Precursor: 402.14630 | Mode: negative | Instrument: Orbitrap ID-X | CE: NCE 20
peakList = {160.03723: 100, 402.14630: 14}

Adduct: [M-H]-. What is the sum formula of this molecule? C18H24F3N3O2S. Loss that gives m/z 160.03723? C11H18N2O2S. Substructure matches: tertiary amine; urea; thioether; benzene ring; morpholine; trifluoromethyl. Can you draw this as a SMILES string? O=C(NCC1(N2CCOCC2)CCSCC1)Nc1ccccc1C(F)(F)F.
